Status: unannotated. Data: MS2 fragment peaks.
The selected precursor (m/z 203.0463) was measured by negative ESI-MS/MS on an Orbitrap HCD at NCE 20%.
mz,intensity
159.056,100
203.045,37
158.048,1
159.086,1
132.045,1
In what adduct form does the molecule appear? [M-H]-. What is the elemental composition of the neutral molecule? C10H8N2O3. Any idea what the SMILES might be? c1cn(-c2ccc(O)c(C(=O)O)c2)cn1.
